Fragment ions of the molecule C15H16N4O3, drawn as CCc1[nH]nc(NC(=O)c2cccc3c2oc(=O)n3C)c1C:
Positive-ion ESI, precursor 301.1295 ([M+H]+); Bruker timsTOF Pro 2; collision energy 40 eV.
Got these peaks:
120.0454 (289, C7H6NO+), 124.0515 (36, C5H6N3O+), 134.0723 (164, C7H8N3+), 148.0402 (115, C8H6NO2+), 150.0558 (38, C8H8NO2+), 152.0823 (33, C7H10N3O+), 162.0557 (110), 175.0514 (27, C9H7N2O2+), 176.0351 (999, C9H6NO3+), 198.1038 (83), 213.0699 (33), 226.0982 (41), 254.0806 (24), 255.1242 (56, C14H15N4O+), 268.0966 (51, C14H12N4O2+), 283.1202 (606, C15H15N4O2+)
